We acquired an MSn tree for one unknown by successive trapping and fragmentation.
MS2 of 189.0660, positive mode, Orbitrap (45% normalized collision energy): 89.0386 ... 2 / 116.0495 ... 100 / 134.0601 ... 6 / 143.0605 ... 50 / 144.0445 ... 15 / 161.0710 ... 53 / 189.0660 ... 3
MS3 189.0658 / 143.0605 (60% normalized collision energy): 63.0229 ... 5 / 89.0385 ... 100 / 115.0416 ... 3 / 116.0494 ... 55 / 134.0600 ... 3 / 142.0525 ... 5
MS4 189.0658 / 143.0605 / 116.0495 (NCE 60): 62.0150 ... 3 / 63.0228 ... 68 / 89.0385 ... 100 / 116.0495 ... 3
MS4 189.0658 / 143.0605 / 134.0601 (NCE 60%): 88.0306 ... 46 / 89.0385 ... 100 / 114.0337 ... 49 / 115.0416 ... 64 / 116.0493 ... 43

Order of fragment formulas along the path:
C10H9N2O2+, minus CH2O2 gives C9H7N2+, minus CHN gives C8H6N+
adduct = [M+H]+
formula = C10H8N2O2
smiles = Nc1c(C(=O)O)ncc2ccccc12
name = 4-aminoisoquinoline-3-carboxylic acid
